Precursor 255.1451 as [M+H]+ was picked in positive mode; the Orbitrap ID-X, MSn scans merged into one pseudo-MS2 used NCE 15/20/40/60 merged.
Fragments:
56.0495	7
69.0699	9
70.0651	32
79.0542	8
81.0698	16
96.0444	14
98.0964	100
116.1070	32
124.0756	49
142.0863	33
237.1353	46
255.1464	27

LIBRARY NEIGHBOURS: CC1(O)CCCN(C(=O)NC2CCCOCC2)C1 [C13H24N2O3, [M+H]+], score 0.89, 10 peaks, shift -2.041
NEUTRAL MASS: 254.1379
FORMULA: C11H18N4O3
RDBE: 5
SMILES: Cc1nc(CNC(=O)N2CCCC(C)(O)C2)no1
